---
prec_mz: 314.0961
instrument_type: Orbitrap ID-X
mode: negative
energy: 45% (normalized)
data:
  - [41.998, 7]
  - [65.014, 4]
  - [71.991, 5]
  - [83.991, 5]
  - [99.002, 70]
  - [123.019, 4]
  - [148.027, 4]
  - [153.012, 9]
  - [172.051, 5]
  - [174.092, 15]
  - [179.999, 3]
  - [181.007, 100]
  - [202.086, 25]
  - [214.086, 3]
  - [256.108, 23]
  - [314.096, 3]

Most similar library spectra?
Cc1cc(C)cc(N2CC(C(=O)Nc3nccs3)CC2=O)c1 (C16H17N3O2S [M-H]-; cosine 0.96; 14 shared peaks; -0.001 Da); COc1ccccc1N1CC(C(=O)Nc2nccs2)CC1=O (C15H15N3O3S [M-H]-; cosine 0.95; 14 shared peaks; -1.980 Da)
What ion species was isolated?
[M-H]-
Possible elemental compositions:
C10H20Cl2FN5O (+1.5 ppm), C9H14FN9OS (+2.4 ppm), C16H17N3O2S (-2.4 ppm), C8H19ClFN7OS (-3.4 ppm), C9H17N9S2 (-4.6 ppm); 24 CHNOPSFCl formulas within 5 ppm
Empirical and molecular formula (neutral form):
C16H17N3O2S
Which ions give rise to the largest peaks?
202.086 C12H12NO2-, 181.007 C7H5N2O2S-, 99.002 C3H3N2S-
The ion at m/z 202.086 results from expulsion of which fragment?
C4H4N2S
Structural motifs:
amide; lactam; benzene ring; thiazole
Structure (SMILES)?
c1c(C)ccc(N2CC(C(=O)Nc3nccs3)CC2=O)c1C
